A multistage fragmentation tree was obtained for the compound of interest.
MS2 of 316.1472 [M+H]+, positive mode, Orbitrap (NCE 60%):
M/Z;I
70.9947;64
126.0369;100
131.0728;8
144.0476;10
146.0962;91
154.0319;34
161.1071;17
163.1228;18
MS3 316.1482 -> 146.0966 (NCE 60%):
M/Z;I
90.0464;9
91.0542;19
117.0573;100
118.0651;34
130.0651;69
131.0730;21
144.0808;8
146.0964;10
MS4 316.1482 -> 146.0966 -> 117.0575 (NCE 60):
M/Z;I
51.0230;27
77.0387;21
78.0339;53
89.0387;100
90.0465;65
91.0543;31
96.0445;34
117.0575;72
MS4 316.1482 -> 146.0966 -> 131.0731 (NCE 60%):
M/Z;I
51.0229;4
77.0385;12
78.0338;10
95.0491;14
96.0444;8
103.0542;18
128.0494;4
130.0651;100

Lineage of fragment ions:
C17H22N3OS+ -(C7H10N2OS)-> C10H12N+ -(C2H5)-> C8H7N+
C17H22N3OS+ -(C7H10N2OS)-> C10H12N+ -(CH3)-> C9H9N+
Question: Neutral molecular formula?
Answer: C17H21N3OS
Question: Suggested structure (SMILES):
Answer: CCc1nc(CC(=O)N2CCC(c3ccccn3)CC2)cs1
